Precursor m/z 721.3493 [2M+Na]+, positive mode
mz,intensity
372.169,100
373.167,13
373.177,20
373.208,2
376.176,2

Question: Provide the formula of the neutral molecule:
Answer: C21H23N3O2
Question: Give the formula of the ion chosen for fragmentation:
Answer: C42H46N6NaO4+
Question: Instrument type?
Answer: Bruker timsTOF Pro 2
Question: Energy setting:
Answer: 20 eV
Question: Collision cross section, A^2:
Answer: 274.9
